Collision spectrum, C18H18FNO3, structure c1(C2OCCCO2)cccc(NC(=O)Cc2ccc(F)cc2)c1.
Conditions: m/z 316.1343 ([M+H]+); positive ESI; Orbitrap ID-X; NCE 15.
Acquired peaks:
214.102 | 2.6
242.097 | 46.8
258.092 | 100.0
260.108 | 7.7
316.134 | 8.7
